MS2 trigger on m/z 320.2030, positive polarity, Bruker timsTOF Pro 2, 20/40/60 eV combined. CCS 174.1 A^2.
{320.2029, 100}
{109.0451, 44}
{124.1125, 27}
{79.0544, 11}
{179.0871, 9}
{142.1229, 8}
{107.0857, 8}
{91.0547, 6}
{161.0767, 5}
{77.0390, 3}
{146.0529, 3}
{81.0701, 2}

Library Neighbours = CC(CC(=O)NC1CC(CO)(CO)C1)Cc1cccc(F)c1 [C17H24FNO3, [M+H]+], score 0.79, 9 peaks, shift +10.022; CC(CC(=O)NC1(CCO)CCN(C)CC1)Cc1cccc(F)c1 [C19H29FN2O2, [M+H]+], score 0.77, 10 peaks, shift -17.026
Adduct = [M+H]+
Neutral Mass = 319.1948
Candidate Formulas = C12H26FN7S (+0.9 ppm), C19H26FNO2 (+3.0 ppm), C14H24F3N5 (-8.3 ppm), C14H29N3O3S (+8.6 ppm); 13 CHNOPSFCl formulas within 10 ppm
Formula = C19H26FNO2
Diagnostic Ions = 109.0451 = fluorobenzyl; 91.0547 = benzyl/tropylium; 77.0390 = phenyl
Smiles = CC(CC(=O)N1CC2CCC1C(CO)C2)Cc1cccc(F)c1
